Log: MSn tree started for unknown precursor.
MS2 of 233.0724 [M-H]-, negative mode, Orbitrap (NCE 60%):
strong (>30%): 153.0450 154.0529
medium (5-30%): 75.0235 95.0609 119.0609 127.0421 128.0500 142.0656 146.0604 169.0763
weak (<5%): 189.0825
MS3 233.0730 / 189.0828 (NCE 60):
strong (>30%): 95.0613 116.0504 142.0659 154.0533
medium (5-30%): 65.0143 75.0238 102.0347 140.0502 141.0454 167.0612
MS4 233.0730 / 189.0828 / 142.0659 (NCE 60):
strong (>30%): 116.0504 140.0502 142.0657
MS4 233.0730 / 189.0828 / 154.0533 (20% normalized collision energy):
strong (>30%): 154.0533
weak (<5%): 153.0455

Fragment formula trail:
C12H10FN2O2-, minus CO2 gives C11H10FN2-, minus CH2FN gives C10H8N-
C12H10FN2O2-, minus CO2 gives C11H10FN2-, minus CH4F gives C10H6N2-
formula	C12H11FN2O2
smiles	Cc1cc(C)n(-c2ccc(C(=O)O)cc2F)n1
